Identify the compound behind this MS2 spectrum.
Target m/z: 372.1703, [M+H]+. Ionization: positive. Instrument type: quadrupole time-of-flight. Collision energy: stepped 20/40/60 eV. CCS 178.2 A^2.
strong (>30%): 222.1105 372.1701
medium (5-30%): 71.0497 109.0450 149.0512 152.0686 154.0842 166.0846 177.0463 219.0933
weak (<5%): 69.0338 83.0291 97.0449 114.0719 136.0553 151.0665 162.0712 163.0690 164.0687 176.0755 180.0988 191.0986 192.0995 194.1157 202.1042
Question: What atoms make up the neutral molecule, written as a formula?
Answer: C18H21F4N3O
Question: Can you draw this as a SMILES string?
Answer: Cc1ccc(-c2noc(CCCN3CCC(C(F)(F)F)CC3)n2)cc1F
